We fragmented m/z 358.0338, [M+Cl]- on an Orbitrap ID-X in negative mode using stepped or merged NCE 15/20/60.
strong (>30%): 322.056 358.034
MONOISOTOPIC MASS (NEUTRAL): 323.0650. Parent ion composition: C15H17ClNO3S2-. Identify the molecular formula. C15H17NO3S2. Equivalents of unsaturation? 8. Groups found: amide, alcohol, thioether, benzene ring, furan. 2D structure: O=C(NCC1(O)CSCCSC1)c1cc2ccccc2o1. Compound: N-[(6-Hydroxy-1,4-dithiepan-6-yl)methyl]-1-benzofuran-2-carboxamide.
